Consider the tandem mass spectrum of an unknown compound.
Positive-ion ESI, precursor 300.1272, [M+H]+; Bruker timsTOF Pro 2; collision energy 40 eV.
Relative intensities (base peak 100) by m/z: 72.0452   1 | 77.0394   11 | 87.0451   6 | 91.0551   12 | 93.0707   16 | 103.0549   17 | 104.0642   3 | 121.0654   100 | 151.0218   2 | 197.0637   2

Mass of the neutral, [M+H]+ basis: 300.1272 - 1.0073 = 299.1199 Da
Mass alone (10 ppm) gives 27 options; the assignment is C14H21NO4S, error +2.7 ppm, RDBE 5.
What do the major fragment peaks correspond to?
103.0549 C8H7+, loss of C6H15NO4S
91.0551 C7H7+, loss of C7H15NO4S; benzyl/tropylium
87.0451 C4H7O2+, loss of C10H15NO2S
77.0394 C6H5+, loss of C8H17NO4S; phenyl
Fragmentation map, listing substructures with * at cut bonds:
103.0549 *c1ccc(C(*)C)cc1
87.0451 *C(=O)CCOC
77.0394 *c1ccc(*)cc1
Result: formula C14H21NO4S, SMILES CCS(=O)(=O)c1ccc(C(C)NC(=O)CCOC)cc1
